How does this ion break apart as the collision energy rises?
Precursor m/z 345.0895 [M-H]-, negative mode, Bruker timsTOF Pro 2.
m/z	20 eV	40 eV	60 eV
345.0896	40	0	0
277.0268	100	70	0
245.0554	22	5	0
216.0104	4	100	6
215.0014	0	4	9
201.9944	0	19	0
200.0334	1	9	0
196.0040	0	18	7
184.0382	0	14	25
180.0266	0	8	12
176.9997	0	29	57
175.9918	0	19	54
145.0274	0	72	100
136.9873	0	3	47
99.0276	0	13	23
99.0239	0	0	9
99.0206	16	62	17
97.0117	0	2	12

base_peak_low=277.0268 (C10H8F3N2O2S-); base_peak_high=145.0274 (C7H4F3-)
{"formula": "C15H17F3N2O2S", "smiles": "NC(=O)CNC(=O)c1cc(C(F)(F)F)ccc1SC1CCCC1"}
